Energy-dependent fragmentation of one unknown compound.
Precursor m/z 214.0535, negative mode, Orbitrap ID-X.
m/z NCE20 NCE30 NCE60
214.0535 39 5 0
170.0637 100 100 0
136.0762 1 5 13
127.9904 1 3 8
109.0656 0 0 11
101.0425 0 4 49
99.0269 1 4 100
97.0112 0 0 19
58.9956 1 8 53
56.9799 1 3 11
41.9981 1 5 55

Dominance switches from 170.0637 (C8H12NOS-) to 99.0269 (C5H7S-) across the collision energy range.
Anyone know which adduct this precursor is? [M-H]-. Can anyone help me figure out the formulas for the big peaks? 170.0637 C8H12NOS-, 136.0762 C8H10NO-, 109.0656 C7H9O-, 101.0425 C5H9S-, 99.0269 C5H7S-, 97.0112 C5H5S-, 58.9956 C2H3S-, 56.9799 C2HS-. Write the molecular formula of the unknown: C9H13NO3S. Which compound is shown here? (8S)-10-OXO-6-THIA-9-AZASPIRO[4.5]DECANE-8-CARBOXYLIC ACID. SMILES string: O=C(O)C1CSC2(CCCC2)C(=O)N1.
